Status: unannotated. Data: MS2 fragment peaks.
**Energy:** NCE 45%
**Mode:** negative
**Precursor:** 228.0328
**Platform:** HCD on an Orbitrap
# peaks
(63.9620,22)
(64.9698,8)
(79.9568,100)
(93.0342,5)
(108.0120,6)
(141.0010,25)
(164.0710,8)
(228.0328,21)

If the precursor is [M-H]-, then M = 228.0328 + 1.0073 = 229.0401 Da.
The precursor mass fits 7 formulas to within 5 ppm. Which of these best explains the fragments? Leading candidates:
C10H4FN5O +0.4 ppm, 0%
C6H9F2NO6 +1.2 ppm, 0%
C12H8ClN3 -2.6 ppm, 0%
C9H11NO4S -3.5 ppm, 100%
C7H5F2N5O2 -4.6 ppm, 6%
A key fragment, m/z 79.9568, matches O3S- derived from C9H11NO4S and has no counterpart in C7H5F2N5O2.
The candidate C9H11NO4S wins on explained fragment intensity; error -3.5 ppm, RDBE 5.
Interpretation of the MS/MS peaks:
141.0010 C6H5O2S-, loss of C3H5NO2
108.0120 C2H6NO2S-, loss of C7H4O2
93.0342 C6H5O-, loss of C3H5NO3S
79.9568 O3S-, loss of C9H10NO
64.9698 HO2S-, loss of C9H9NO2
63.9620 O2S-, loss of C9H10NO2
Which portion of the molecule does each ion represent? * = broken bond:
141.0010 *c1ccccc1S(*)(=O)=O
108.0120 *S(=O)(=O)N(C)C
Taken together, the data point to CN(C)S(=O)(=O)c1ccccc1C(=O)O (C9H11NO4S).
